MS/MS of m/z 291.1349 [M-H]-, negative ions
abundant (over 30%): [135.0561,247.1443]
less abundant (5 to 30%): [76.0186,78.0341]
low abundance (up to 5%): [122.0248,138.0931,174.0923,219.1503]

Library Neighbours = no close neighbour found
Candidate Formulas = C15H20N2O4 (-0.4 ppm), C16H16N6 (-5.0 ppm), C6H19F3N8S (+5.6 ppm), C14H25ClO4 (-6.7 ppm); 24 CHNOPSFCl formulas within 10 ppm
Formula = C15H20N2O4
Fragments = 247.1443 C14H19N2O2-, 138.0931 C8H12NO-, 135.0561 C7H7N2O-, 78.0341 C5H4N-, 76.0186 C5H2N-
Rdbe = 7
Smiles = c1(C(=O)N(C)CCC2CCOCC2)ccc(C(=O)O)cn1
Instrument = Bruker timsTOF Pro 2
Collision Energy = 40 eV
Ccs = 201.5
